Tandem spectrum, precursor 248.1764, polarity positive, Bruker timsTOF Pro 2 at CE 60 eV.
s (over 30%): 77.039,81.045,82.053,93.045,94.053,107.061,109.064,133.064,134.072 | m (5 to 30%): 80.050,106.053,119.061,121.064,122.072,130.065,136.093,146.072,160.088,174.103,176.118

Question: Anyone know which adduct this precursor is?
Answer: [M+H]+
Question: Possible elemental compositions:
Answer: C11H22FN3O2 (-1.9 ppm), C14H21N3O (+2.7 ppm), C12H26NO2P (-4.0 ppm); 5 CHNOPSFCl formulas within 10 ppm
Question: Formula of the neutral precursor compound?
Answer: C14H21N3O
Question: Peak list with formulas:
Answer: 134.072 C7H8N3+, 94.053 C5H6N2+, 93.045 C5H5N2+
Question: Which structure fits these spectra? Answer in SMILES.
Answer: CC(C)Cc1cc(N2CC3CC3(CO)C2)ncn1
Question: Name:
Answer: {3-[6-(2-methylpropyl)pyrimidin-4-yl]-3-azabicyclo[3.1.0]hexan-1-yl}methanol
